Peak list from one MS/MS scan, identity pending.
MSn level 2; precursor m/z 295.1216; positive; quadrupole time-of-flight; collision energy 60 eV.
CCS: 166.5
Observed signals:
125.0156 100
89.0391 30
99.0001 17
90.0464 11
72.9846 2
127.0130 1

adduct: [M+H]+
neutral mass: 294.1135
diagnostic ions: 125.0156 = chlorobenzyl
formula: C15H19ClN2O2
name: 1-[(4-chlorophenyl)methoxy]-3-(3,5-dimethyl-1H-pyrazol-1-yl)propan-2-ol
smiles: Cc1cc(C)n(CC(O)COCc2ccc(Cl)cc2)n1
